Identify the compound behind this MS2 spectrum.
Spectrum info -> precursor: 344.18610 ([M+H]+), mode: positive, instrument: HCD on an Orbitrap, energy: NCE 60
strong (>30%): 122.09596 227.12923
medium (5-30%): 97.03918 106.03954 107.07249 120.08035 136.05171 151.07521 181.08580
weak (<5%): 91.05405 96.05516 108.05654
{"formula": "C21H21N5", "smiles": "Cc1ccc(Nc2c(-c3ccc(N(C)C)cc3)nc3ncccn23)cc1", "name": "2-[4-(dimethylamino)phenyl]-N-(4-methylphenyl)imidazo[1,2-a]pyrimidin-3-amine"}
